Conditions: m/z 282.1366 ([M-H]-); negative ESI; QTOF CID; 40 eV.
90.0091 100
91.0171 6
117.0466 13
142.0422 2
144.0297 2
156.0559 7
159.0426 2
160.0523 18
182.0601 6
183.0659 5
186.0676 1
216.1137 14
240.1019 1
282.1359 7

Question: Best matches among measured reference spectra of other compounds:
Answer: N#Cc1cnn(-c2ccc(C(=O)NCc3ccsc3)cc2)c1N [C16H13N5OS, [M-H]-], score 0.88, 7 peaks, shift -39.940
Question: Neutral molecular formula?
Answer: C15H17N5O
Question: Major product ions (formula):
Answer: 156.0559 C9H6N3-, 90.0091 C4N3-
Question: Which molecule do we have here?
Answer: 4-(5-amino-4-cyano-1H-pyrazol-1-yl)-N-tert-butylbenzamide
Question: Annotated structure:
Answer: CC(C)(C)NC(=O)c1ccc(-n2ncc(C#N)c2N)cc1
